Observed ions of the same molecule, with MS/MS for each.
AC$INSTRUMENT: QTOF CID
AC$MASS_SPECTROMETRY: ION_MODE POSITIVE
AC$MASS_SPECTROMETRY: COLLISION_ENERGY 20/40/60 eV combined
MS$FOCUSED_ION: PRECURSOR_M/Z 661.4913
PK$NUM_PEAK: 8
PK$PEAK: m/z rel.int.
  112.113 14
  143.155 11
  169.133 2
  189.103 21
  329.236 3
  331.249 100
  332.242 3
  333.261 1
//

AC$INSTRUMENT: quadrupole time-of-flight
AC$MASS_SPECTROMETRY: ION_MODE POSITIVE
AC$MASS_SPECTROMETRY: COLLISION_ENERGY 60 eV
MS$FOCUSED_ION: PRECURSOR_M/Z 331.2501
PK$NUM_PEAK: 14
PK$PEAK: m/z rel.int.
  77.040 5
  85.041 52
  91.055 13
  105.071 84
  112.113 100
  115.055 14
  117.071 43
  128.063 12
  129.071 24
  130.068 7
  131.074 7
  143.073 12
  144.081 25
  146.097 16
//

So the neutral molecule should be 330.2420 from 661.4913 as [2M+H]+, 330.2428 from 331.2501 as [M+H]+.
Q: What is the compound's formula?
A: C19H30N4O
Q: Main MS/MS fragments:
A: from the [M+H]+ precursor, 144.081 C10H10N+; 117.071 C9H9+; 112.113 C7H14N+; 105.071 C8H9+; 85.041 C3H5N2O+
Q: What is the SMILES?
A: CNCCC1CCN(C(=O)NCC2Cc3ccccc3CN2)CC1
Q: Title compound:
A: 4-[2-(methylamino)ethyl]-N-[(1,2,3,4-tetrahydroisoquinolin-3-yl)methyl]piperidine-1-carboxamide
